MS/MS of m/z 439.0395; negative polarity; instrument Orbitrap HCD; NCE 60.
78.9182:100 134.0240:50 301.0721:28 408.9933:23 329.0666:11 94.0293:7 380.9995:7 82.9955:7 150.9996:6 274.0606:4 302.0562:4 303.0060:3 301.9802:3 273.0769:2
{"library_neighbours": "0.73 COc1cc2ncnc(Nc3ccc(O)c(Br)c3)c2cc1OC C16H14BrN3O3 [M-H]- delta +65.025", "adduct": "[M-H]-", "formula": "C20H17BrN4O3", "smiles": "COc1ccc(Nc2c(-c3ccccc3O)nc3cnc(Br)cn23)cc1OC"}
